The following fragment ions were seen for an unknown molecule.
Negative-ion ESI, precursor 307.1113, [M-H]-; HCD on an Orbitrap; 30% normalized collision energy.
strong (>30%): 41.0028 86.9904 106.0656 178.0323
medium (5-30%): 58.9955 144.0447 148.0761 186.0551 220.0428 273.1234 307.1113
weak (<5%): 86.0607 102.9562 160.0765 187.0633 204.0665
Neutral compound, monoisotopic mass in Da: 308.1195. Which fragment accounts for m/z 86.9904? C3H3OS-. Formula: C15H20N2O3S. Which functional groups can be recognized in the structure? amide, thioether, benzene ring, morpholine. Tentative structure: Cc1ccc(NC(=O)CSCC(=O)N2CCOCC2)cc1.
